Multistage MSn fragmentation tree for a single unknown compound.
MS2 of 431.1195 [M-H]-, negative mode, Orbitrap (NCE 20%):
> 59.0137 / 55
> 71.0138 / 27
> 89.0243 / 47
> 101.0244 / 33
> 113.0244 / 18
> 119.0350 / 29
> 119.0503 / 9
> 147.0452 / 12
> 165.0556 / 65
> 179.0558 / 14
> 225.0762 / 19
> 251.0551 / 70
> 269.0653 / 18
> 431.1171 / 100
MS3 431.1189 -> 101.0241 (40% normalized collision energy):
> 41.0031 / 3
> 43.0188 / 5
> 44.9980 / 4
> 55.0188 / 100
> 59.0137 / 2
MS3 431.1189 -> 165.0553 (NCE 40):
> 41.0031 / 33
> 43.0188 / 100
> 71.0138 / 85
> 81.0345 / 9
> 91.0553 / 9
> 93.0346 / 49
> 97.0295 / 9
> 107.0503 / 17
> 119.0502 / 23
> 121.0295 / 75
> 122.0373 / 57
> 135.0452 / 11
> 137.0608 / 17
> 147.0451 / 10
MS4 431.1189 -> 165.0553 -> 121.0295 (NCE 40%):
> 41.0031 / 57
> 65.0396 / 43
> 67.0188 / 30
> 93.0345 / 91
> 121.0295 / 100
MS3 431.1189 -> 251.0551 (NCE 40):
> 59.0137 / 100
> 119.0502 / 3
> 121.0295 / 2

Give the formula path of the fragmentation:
C18H23O12- -(C14H18O9)-> C4H5O3-
C18H23O12- -(C9H14O9)-> C9H9O3- -(C2H4O)-> C7H5O2-
C18H23O12- -(C6H12O6)-> C12H11O6-
Q: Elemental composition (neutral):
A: C18H24O12
Q: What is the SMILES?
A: CC(=O)OCC1=CC(O)C2C(C(=O)O)=COC(OC3OC(CO)C(O)C(O)C3O)C12
Q: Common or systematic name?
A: Asperulosidic acid
Q: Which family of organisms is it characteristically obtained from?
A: Rubiaceae
